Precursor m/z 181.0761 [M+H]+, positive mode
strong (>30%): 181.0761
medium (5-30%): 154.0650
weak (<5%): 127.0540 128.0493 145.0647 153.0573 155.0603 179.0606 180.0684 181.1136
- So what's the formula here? C12H8N2
- Any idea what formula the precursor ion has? C12H9N2+
- Does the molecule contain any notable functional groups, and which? benzene ring, pyridine
- Name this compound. 1,10-phenanthroline
- 2D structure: c1ccnc2c1ccc1cccnc12
- Instrument: Orbitrap ID-X
- CE: NCE 60%
